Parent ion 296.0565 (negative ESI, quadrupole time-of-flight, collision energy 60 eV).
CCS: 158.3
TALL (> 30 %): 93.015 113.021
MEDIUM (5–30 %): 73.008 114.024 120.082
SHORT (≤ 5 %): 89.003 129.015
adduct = [M-H]-
formula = C14H13F2NO2S
smiles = c1c(S(=O)(=O)Nc2c(C)cccc2C)ccc(F)c1F
